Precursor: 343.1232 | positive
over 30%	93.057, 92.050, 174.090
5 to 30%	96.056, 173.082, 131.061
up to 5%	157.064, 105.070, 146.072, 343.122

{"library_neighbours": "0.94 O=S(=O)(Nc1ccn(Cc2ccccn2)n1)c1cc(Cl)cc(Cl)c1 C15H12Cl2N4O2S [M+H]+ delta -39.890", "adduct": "[M+H]+", "formula": "C17H18N4O2S", "fragments": "173.082 C9H9N4+, 96.056 C4H6N3+, 93.057 C6H7N+, 92.050 C6H6N+", "smiles": "CCc1ccc(S(=O)(=O)Nc2ccn(Cc3ccccn3)n2)cc1", "instrument": "Bruker timsTOF Pro 2", "collision_energy": "40 eV", "ccs": "180.5"}
